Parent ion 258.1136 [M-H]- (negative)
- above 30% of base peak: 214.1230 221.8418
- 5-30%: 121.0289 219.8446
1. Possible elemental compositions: C15H17NO3 (+0.1 ppm), C13H19F2NS (+1.0 ppm), C10H18ClN5O (+3.4 ppm), C12H18FNO4 (-4.3 ppm); 9 CHNOPSFCl formulas within 5 ppm
2. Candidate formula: C15H17NO3
3. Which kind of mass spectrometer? Orbitrap ID-X
4. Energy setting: 30% (normalized)
